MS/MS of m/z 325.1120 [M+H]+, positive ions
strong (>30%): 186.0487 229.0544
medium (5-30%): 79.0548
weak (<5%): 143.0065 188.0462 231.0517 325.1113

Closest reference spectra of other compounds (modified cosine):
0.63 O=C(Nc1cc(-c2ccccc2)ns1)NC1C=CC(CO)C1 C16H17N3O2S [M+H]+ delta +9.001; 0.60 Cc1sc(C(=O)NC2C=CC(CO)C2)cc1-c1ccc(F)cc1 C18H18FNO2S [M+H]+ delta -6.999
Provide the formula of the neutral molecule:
C16H18ClFN2O2
Report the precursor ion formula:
C16H19ClFN2O2+
Inferred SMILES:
O=C(NC1C=CC(CO)C1)NC1CC1c1c(F)cccc1Cl
Instrument:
Bruker timsTOF Pro 2
Which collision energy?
20 eV
CCS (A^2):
173.7
